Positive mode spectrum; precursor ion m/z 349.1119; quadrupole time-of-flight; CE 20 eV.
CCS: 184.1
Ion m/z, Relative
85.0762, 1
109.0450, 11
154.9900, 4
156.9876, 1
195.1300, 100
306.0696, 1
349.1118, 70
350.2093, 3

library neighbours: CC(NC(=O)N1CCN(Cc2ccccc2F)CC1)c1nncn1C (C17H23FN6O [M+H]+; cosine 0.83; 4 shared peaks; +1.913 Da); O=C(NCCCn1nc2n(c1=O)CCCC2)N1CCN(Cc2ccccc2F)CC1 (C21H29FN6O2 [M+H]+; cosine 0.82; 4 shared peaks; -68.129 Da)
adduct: [M+H]+
formula: C18H18ClFN2O2
diagnostic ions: 109.0450 = fluorobenzyl
smiles: O=C(c1cc(Cl)ccc1O)N1CCN(Cc2ccccc2F)CC1
name: 4-chloro-2-{4-[(2-fluorophenyl)methyl]piperazine-1-carbonyl}phenol
